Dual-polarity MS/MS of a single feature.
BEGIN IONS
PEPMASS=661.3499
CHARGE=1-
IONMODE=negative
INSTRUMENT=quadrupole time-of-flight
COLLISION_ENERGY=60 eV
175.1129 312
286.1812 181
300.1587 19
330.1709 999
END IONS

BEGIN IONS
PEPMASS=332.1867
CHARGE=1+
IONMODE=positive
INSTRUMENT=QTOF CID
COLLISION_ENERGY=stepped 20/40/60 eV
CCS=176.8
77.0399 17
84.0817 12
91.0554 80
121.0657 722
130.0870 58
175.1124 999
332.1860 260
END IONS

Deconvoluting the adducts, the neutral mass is 331.1786 from 661.3499 as [2M-H]-, 331.1794 from 332.1867 as [M+H]+.
Formula	C19H25NO4
Fragments	from the [M+H]+ precursor, 175.1124 C12H15O+; 130.0870 C6H12NO2+; 121.0657 C8H9O+; 91.0554 C7H7+
Smiles	COc1cccc(C2(C(=O)N3CCC(C)(C(=O)O)C3)CCCC2)c1
